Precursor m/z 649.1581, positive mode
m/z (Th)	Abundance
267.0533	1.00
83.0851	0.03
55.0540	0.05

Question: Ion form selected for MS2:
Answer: [M+H]+
Question: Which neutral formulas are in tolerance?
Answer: C29H34Cl2N6O3S2 (-0.4 ppm), C23H26F6N4O11 (+0.9 ppm), C33H27F6O5P (+1.2 ppm), C23H38Cl2F3O11P (+4.2 ppm); 618 CHNOPSFCl formulas within 5 ppm
Question: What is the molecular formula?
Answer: C29H34Cl2N6O3S2
Question: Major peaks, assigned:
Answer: 267.0533 C12H12ClN2O3+; 55.0540 C4H7+
Question: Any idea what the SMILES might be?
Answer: O=C(Nc1nc(-c2cc(Cl)cs2)c(N2CCN(C3CCCCC3)CC2)s1)c1cnc(N2CCC(C(=O)O)CC2)c(Cl)c1
Question: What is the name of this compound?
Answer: Avatrombopag
Question: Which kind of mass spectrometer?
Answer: Orbitrap ID-X
Question: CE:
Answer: NCE 45
